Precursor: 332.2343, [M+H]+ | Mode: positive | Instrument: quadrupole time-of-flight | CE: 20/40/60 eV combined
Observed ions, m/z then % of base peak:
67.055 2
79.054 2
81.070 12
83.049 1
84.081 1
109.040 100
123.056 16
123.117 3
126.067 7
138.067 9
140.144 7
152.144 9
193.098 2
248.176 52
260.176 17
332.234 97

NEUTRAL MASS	331.2260
PRECURSOR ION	C19H30N3O2+
FRAGMENTS	260.176 C15H22N3O+, 248.176 C14H22N3O+, 140.144 C9H18N+, 138.067 C6H8N3O+, 123.056 C6H7N2O+, 109.040 C5H5N2O+, 81.070 C6H9+
FORMULA	C19H29N3O2
RDBE	7
GROUPS	amide, piperidine, pyrazole
SMILES	Cc1cc(C(=O)N2CCCC3CCCCC32)n(C2CCOCC2)n1
